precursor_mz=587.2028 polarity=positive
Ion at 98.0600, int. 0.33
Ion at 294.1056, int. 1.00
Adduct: [2M+H]+
Neutral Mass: 293.0976
Formula: C14H13F2N3O2
Fragments: 98.0600 C5H8NO+
Smiles: N(Cc1cc(F)c(C#N)c(F)c1)C(=O)C1CCCC(=O)N1
Instrument: Bruker timsTOF Pro 2
Collision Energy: 40 eV
Ccs: 211.6
